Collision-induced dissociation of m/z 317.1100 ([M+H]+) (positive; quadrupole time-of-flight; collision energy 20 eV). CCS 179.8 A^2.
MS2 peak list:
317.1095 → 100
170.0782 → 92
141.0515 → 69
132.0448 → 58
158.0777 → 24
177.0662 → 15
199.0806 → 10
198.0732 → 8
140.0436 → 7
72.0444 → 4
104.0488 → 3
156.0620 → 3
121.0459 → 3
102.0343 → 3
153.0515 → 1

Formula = C17H14F2N2O2
Smiles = N#Cc1ccc(OCC(=O)NCCc2cc(F)cc(F)c2)cc1
